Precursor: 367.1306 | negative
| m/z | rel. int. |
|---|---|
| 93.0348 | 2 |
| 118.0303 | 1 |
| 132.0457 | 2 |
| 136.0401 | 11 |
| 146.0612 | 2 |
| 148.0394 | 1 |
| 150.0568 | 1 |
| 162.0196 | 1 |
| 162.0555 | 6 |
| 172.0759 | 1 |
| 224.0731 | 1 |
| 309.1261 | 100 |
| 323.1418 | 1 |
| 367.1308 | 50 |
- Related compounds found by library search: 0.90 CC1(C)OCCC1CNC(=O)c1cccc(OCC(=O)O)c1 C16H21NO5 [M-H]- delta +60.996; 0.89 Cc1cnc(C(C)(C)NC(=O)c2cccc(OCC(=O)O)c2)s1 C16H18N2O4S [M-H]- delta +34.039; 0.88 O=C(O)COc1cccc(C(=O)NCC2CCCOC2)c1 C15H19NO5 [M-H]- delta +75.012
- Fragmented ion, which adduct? [M-H]-
- Formula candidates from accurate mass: C20H20N2O5 (+1.8 ppm), C10H19ClF2N10O (-5.7 ppm), C11H23F3N2O8 (-7.5 ppm), C14H25ClN2O7 (+7.7 ppm), C16H30FO2PS2 (-8.2 ppm); 101 CHNOPSFCl formulas within 10 ppm
- What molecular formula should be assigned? C20H20N2O5
- Annotation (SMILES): O=C(O)COc1cccc(C(=O)N2CCNC(=O)CC2c2ccccc2)c1
- Which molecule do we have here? 2-[3-(5-oxo-7-phenyl-1,4-diazepane-1-carbonyl)phenoxy]acetic acid
- Instrument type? Bruker timsTOF Pro 2
- Energy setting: stepped 20/40/60 eV
- Collision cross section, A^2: 184.6
